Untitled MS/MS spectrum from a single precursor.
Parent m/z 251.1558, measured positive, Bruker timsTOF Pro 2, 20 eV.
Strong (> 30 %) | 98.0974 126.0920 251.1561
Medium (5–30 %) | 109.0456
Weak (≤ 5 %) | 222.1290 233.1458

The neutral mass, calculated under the [M+H]+ assumption, is 251.1558 - 1.0073 = 250.1485 Da.
Formula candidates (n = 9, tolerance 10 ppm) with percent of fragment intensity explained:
C14H19FN2O +1.5 ppm, 100%
C11H20F2N2O2 -3.0 ppm, 87%
C9H22N4O2S +8.7 ppm, 87%
Highest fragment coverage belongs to C14H19FN2O, which deviates by +1.5 ppm and has RDBE 6.
Fragment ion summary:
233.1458 C14H18FN2+, loss of water (H2O)
222.1290 C13H17FNO+, loss of CH3N
126.0920 C7H12NO+, loss of C7H8FN
109.0456 C7H6F+, loss of C7H14N2O; fluorobenzyl
98.0974 C6H12N+, loss of C8H8FNO
Structure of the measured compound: 3-ethyl-N-[(4-fluorophenyl)methyl]pyrrolidine-3-carboxamide, C14H19FN2O, c1(F)ccc(CNC(=O)C2(CC)CCNC2)cc1.
